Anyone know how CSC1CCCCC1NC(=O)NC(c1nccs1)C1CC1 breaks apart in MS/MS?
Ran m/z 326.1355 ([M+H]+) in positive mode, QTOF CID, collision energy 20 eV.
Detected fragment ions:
moz = 326.136, rel = 24, label = C15H24N3OS2+
moz = 181.044, rel = 102, label = C8H9N2OS+
moz = 155.064, rel = 236, label = C7H11N2S+
moz = 146.100, rel = 94, label = C7H16NS+
moz = 140.034, rel = 51
moz = 138.038, rel = 1000, label = C7H8NS+
moz = 136.022, rel = 24, label = C7H6NS+
moz = 129.074, rel = 20, label = C7H13S+
